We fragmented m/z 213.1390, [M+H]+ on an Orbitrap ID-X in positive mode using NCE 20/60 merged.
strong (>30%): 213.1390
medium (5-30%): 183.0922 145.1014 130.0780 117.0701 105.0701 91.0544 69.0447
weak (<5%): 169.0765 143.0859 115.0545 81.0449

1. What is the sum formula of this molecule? C14H16N2
2. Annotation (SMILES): c1cccc2c1CC(CC)(c1cnc[nH]1)C2
3. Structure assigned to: Atipamezole
